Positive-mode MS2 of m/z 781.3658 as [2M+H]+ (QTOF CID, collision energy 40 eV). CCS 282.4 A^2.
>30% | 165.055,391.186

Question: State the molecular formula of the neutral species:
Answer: C20H26N2O6
Question: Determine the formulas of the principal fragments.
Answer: 391.186 C20H27N2O6+, 165.055 C9H9O3+
Question: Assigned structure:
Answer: COc1ccc(C(=O)N2CCC(NC(=O)C3(C(=O)O)CCC3)CC2)c(OC)c1
Question: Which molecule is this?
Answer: 1-{[1-(2,4-dimethoxybenzoyl)piperidin-4-yl]carbamoyl}cyclobutane-1-carboxylic acid
